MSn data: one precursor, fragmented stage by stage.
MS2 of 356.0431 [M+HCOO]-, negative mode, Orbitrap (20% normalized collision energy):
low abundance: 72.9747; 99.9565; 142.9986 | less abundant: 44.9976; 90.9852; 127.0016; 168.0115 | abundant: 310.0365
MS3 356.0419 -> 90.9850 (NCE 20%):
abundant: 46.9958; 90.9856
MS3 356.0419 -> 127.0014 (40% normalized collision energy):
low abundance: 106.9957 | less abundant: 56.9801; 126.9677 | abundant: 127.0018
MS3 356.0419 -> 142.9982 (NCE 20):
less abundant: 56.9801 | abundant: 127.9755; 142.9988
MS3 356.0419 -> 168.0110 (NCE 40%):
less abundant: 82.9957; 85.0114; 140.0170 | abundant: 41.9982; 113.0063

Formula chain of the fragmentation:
C15H15FNO4S2- -(C9H11NO4S)-> C6H4FS-
Formula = C14H14FNO2S2
Smiles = O=C(CSc1ccc(F)cc1)NCC(O)c1ccsc1
